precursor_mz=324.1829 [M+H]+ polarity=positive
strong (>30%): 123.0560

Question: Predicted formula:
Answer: C18H21N5O
Question: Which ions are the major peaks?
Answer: 123.0560 C6H7N2O+
Question: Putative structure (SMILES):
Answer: Cc1nn(C)cc1C(=O)Nc1nc2ccccc2n1C1CCCC1
Question: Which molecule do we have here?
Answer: N-(1-cyclopentyl-1H-1,3-benzodiazol-2-yl)-1,3-dimethyl-1H-pyrazole-4-carboxamide
Question: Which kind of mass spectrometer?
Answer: Bruker timsTOF Pro 2
Question: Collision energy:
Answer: 40 eV
Question: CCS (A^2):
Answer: 177.1
